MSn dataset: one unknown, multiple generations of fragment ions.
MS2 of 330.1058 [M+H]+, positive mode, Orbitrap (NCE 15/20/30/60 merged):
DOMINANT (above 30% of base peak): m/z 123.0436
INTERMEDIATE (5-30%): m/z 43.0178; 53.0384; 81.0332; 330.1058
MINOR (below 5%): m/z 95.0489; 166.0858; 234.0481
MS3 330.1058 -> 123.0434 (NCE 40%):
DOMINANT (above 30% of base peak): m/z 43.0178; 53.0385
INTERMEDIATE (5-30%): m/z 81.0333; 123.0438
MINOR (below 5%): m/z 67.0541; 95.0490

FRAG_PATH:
C14H15F3N3O3+ -(C7H8F3N3O)-> C7H7O2+
FORMULA: C14H14F3N3O3
SMILES: Cc1cc(C(=O)NCCn2nc(C(F)(F)F)ccc2=O)c(C)o1
